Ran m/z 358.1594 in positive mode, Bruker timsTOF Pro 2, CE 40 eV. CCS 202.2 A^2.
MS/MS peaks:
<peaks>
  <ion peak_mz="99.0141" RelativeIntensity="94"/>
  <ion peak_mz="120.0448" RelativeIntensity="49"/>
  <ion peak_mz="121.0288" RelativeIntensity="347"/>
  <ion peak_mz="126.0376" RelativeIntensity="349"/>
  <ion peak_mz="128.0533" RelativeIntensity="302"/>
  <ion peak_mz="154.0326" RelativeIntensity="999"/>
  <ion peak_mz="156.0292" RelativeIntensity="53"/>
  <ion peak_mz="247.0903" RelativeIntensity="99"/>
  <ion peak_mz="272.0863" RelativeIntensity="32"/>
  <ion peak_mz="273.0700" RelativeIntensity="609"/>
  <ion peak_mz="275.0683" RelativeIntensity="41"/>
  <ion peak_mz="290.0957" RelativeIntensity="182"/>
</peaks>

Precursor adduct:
[M+H]+
Molecule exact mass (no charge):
357.1511
Precursor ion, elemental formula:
C19H24N3O2S+
Which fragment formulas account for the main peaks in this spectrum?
290.0957 C14H16N3O2S+; 273.0700 C14H13N2O2S+; 154.0326 C7H8NOS+; 128.0533 C6H10NS+; 126.0376 C6H8NS+
Identify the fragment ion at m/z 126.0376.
C6H8NS+
Which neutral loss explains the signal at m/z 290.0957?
C5H8
Identify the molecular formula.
C19H23N3O2S
Functional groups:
amide; benzene ring; thiazole
Q: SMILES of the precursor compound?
CCCc1ncc(C(=O)Nc2ccc(C(=O)NC3CCCC3)cc2)s1
Name:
N-[4-(cyclopentylcarbamoyl)phenyl]-2-propyl-1,3-thiazole-5-carboxamide
